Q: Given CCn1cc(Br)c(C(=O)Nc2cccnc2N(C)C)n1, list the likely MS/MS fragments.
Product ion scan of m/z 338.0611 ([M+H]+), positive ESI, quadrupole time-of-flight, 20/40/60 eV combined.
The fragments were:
Product m/z:
66.0108,116.9339,136.0874,158.9559,172.9348,186.9873,200.9664,305.0283,320.0517,338.0621
height:
0.03,0.05,0.08,0.04,0.86,0.03,1.00,0.06,0.11,0.75
ion:
-,-,C7H10N3+,C4H4BrN2+,C4H2BrN2O+,-,C6H6BrN2O+,C12H12BrN5+,C13H15BrN5+,C13H17BrN5O+
